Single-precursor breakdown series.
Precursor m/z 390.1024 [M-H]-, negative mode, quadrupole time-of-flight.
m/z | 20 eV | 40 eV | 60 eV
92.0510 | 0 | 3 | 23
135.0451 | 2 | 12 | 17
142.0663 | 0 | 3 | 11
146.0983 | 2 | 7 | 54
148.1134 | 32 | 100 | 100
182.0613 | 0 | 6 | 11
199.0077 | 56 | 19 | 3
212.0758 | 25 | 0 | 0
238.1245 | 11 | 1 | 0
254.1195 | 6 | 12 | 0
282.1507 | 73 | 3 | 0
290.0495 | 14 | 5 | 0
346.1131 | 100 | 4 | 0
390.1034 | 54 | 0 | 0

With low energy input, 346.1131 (C18H20NO4S-) is the prominent product ion; with high energy input, 148.1134 (C10H14N-) is.
1. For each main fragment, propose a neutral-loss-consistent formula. 346.1131 C18H20NO4S-, 290.0495 C14H12NO4S-, 212.0758 C10H14NO2S-, 199.0077 C8H7O4S-, 148.1134 C10H14N-, 146.0983 C10H12N-, 142.0663 C10H8N-, 135.0451 C8H7O2-
2. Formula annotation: C19H21NO6S
3. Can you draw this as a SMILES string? CCCCN(c1ccccc1C(=O)O)S(=O)(=O)c1ccc2c(c1)OCCO2
